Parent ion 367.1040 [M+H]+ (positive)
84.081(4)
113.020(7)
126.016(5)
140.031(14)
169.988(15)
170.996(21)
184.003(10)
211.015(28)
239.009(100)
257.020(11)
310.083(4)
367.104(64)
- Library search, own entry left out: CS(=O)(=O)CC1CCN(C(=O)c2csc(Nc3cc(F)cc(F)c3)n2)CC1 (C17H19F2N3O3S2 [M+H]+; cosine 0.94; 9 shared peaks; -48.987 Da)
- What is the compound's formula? C16H16F2N4O2S
- Can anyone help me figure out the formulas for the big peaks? 239.009 C10H5F2N2OS+; 211.015 C9H5F2N2S+; 113.020 C6H3F2+
- Sum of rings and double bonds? 10
- Candidate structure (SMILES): CCN(C(=O)c1csc(Nc2cc(F)cc(F)c2)n1)C1CCNC1=O
- Name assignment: 2-[(3,5-difluorophenyl)amino]-N-ethyl-N-(2-oxopyrrolidin-3-yl)-1,3-thiazole-4-carboxamide
- Instrument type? Bruker timsTOF Pro 2
- Which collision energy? 20/40/60 eV combined
- CCS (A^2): 182.7
